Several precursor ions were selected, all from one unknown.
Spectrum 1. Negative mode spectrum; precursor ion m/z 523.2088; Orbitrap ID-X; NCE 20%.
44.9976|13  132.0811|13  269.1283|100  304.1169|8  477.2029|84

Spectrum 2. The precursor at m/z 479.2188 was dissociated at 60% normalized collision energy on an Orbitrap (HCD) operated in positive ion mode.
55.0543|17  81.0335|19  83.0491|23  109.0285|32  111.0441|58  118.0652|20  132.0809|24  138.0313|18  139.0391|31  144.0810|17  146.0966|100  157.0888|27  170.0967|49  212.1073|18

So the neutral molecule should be 478.2106 from 523.2088 as [M+HCOO]-, 478.2115 from 479.2188 as [M+H]+.
What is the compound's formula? C27H30N2O6
Which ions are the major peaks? from the [M+HCOO]- precursor, 477.2029 C27H29N2O6-; 269.1283 C16H17N2O2-
Best-matching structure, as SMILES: COc1ccc(CCNC(=O)COc2coc(CN3c4ccccc4CC3C)cc2=O)cc1OC
